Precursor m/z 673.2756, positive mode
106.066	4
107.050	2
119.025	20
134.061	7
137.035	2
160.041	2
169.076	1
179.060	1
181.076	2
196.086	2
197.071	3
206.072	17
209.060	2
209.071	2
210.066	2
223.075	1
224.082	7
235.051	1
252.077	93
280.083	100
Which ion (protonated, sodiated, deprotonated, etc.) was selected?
[2M+H]+
Which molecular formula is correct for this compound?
C17H16N6O2
Label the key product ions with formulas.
280.083 C14H10N5O2+, 134.061 C8H8NO+, 106.066 C7H8N+
Which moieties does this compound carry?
amide; benzene ring; pyridine
Give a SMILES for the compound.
Cc1ccc(C(=O)NC2CC2)cc1NC(=O)c1cnc2[nH]nnc2c1
Name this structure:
N-[5-(cyclopropylcarbamoyl)-2-methylphenyl]-3H-[1,2,3]triazolo[4,5-b]pyridine-6-carboxamide
Instrument:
Bruker timsTOF Pro 2
CE:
60 eV
CCS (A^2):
253.7
